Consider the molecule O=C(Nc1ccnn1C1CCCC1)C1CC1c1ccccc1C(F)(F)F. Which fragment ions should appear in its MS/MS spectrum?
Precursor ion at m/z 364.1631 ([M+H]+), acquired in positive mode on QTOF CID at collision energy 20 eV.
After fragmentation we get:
[296.1012 100] [364.1639 47] [276.0948 14] [256.0886 7] [236.0818 4]
Ion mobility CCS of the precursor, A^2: 180.8
